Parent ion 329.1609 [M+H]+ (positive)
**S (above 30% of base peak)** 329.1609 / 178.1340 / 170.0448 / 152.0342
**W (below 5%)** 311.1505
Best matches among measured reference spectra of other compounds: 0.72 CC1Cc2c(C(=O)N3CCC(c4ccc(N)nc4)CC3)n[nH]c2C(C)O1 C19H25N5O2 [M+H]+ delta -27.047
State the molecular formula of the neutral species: C17H20N4O3
Major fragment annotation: 311.1505 C17H19N4O2+, 178.1340 C10H16N3+, 152.0342 C7H6NO3+
Molecular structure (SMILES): COc1cc[nH]c(=O)c1C(=O)Nc1cc(C2CC3CCC2C3)[nH]n1
Which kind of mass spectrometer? Orbitrap ID-X
Which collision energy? 20% (normalized)
